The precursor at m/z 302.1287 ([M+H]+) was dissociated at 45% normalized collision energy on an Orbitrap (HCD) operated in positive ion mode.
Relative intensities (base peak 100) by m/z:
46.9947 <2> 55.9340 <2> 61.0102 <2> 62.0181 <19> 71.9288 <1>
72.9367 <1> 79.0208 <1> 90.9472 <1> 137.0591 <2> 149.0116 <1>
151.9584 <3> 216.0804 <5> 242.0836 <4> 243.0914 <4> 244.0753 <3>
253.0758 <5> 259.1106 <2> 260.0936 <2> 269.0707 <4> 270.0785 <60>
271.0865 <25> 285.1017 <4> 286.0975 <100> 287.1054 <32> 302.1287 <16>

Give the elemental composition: C19H15N3O. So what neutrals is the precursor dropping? CH3 (a methyl radical) to 287.1054, H3N (ammonia) to 285.1017. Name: 2-amino-6-methoxy-4,5-diphenylnicotinonitrile. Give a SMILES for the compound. COc1nc(N)c(C#N)c(-c2ccccc2)c1-c1ccccc1.
